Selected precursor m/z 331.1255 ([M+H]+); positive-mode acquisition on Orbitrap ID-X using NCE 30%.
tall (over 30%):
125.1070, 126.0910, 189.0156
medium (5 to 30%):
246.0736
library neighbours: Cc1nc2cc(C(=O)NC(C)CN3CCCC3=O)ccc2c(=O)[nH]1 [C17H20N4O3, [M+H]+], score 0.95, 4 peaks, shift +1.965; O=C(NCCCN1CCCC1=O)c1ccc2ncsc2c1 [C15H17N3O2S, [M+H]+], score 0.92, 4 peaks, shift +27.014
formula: C15H17F3N2O3
smiles: CC(CN1CCCC1=O)NC(=O)c1ccc(OC(F)(F)F)cc1
